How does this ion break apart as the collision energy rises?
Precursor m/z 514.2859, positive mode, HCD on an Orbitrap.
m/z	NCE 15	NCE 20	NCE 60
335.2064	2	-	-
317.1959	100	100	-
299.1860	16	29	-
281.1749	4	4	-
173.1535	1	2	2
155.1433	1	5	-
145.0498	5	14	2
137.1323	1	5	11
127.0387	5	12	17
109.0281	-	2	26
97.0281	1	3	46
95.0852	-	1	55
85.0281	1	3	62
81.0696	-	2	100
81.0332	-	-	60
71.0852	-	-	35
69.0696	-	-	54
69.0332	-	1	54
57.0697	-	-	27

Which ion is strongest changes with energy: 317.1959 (C16H29O6+) at the low end, 81.0696 (C6H9+) at the high end.
Adduct: [M+NH4]+
Fragments: 317.1959 C16H29O6+, 299.1860 C16H27O5+, 145.0498 C6H9O4+, 137.1323 C10H17+, 127.0387 C6H7O3+, 109.0281 C6H5O2+, 97.0281 C5H5O2+, 95.0852 C7H11+
Formula: C22H40O12
Smiles: CC(C)CCCCCCC(=O)OCC1OC(OC2OC(CO)C(O)C(O)C2O)C(O)C(O)C1O
